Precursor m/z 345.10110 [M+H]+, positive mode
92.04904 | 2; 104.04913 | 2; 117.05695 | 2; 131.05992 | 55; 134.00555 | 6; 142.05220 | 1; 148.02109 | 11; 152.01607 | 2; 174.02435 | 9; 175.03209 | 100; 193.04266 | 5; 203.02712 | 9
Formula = C16H16N4O3S
Fragments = 203.02712 C10H7N2OS+; 175.03209 C9H7N2S+; 131.05992 C8H7N2+
Groups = amide, imide, aniline nitrogen, benzene ring, thiazole
Smiles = CCN(C(=O)c1cccc(Nc2nccs2)c1)C1CC(=O)NC1=O
Instrument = Orbitrap ID-X
Collision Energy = 60% (normalized)
